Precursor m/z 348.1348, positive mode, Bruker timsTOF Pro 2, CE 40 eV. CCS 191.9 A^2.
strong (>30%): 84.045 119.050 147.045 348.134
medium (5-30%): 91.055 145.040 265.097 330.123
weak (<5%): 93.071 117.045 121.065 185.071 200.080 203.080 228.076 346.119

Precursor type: [M+H]+. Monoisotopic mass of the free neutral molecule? 347.1270. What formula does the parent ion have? C20H18N3O3+. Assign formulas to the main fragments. 330.123 C20H16N3O2+, 228.076 C12H10N3O2+, 147.045 C9H7O2+, 119.050 C8H7O+, 91.055 C7H7+. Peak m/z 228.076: C12H10N3O2+. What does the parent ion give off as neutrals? H2O (water) to 330.123. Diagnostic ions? 91.055 = benzyl/tropylium. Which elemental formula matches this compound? C20H17N3O3. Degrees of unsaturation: 14. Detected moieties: amide; benzene ring; pyrimidine. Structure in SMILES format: Cc1cc(=O)[nH]c(-c2cccc(NC(=O)c3ccc4c(c3)COC4)c2)n1.
